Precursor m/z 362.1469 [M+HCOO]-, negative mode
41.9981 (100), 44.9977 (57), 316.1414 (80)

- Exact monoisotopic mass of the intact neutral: 317.1488
- Which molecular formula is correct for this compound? C15H19N5O3
- Peak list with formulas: 316.1414 C15H18N5O3-, 41.9981 CNO-
- Any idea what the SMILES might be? CC(C)NC(=O)c1nc(-c2ccnc(N3CCOCC3)c2)no1
- Identify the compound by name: 3-[2-(MORPHOLIN-4-YL)PYRIDIN-4-YL]-N-(PROPAN-2-YL)-1,2,4-OXADIAZOLE-5-CARBOXAMIDE
- Which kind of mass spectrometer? Orbitrap ID-X
- Energy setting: stepped or merged NCE 15/20/60
